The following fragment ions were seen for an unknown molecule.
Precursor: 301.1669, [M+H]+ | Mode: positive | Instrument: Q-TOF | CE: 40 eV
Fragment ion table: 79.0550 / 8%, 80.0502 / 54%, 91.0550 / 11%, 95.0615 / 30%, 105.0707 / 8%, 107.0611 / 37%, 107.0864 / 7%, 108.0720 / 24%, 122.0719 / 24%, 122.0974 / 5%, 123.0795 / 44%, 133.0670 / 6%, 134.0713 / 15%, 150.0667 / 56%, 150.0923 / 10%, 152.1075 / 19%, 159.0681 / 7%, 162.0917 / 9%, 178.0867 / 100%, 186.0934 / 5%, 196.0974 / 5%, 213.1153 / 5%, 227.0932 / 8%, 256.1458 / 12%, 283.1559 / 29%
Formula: C16H20N4O2
Smiles: Cc1cc(CNC(=O)c2noc3c2CC(C)(C)CC3)ncn1
